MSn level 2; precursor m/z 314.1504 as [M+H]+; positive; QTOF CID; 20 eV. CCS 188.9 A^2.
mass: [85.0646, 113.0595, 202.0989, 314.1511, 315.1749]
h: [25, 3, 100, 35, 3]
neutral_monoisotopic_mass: 313.1426. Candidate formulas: C17H19N3O3 (+1.5 ppm), C17H22ClF2N (+7.2 ppm), C14H23N3O3S (-9.2 ppm); 34 CHNOPSFCl formulas within 10 ppm. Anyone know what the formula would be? C17H19N3O3. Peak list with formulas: 202.0989 C11H12N3O+; 85.0646 C5H9O+. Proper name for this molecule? N-{3-[5-(oxan-4-yl)-1,2,4-oxadiazol-3-yl]phenyl}cyclopropanecarboxamide. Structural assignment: O=C(Nc1cccc(-c2noc(C3CCOCC3)n2)c1)C1CC1.
